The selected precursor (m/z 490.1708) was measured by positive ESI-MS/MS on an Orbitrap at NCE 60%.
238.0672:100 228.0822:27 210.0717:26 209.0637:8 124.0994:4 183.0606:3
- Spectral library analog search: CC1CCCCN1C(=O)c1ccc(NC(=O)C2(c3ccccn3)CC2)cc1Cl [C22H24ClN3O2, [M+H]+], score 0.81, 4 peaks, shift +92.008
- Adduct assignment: [M+H]+
- State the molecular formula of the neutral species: C26H24FN5O2S
- Give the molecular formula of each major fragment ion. 238.0672 C15H9FNO+; 210.0717 C14H9FN+
- What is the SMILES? O=C(c1ccc2c(ccn2-c2ccc(F)cc2)c1)N1CC(N2CCN(C(=O)c3nccs3)CC2)C1
